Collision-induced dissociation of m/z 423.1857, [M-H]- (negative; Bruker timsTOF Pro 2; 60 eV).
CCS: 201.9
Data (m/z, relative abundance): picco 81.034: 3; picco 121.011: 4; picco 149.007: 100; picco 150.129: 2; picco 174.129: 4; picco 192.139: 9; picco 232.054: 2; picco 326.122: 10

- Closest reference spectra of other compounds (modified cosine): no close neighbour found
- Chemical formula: C23H28N4O2S
- MS2 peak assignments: 326.122 C19H20NO2S-; 192.139 C12H18NO-; 149.007 C8H5OS-
- Substructure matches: amide; thioether; benzene ring; pyrazole
- Structure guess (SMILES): Cn1ccc(NC(=O)c2ccccc2SCC(=O)NC23CC4CC(CC(C4)C2)C3)n1
